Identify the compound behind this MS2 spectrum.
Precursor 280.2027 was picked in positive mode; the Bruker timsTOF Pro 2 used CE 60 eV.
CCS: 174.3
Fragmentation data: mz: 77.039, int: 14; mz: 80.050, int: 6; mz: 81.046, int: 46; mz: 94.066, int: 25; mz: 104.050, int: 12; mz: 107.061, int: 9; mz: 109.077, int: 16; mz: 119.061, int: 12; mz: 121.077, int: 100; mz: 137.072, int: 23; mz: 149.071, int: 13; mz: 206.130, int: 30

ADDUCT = [M+H]+
FORMULA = C15H25N3O2
GROUPS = amide; alcohol; imidazole
SMILES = C(NC(=O)C1CCc2cncn2C1)C(CO)C(C)(C)C
